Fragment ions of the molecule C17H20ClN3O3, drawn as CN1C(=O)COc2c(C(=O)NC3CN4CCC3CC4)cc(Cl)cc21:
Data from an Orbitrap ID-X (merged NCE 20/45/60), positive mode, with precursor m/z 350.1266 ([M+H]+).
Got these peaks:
m/z=350.126, height=1.000, annotation=C17H21ClN3O3+
m/z=110.096, height=0.533, annotation=C7H12N+
m/z=224.011, height=0.348, annotation=C10H7ClNO3+
m/z=82.065, height=0.203, annotation=C5H8N+
m/z=81.070, height=0.146, annotation=C6H9+
m/z=68.049, height=0.068, annotation=C4H6N+
m/z=55.054, height=0.067, annotation=C4H7+
m/z=79.054, height=0.062, annotation=C6H7+
m/z=56.049, height=0.060, annotation=C3H6N+
m/z=93.070, height=0.036, annotation=C7H9+
m/z=95.073, height=0.031, annotation=C6H9N+
m/z=172.016, height=0.030
